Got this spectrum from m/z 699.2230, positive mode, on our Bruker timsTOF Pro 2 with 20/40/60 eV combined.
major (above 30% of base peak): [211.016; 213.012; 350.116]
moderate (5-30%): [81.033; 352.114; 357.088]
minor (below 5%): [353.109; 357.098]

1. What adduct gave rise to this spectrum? [2M+H]+
2. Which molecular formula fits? C18H20ClNO4
3. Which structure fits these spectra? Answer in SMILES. C#CC(NC(=O)c1cc(Cl)c2c(c1)OCCCO2)C1CCOCC1
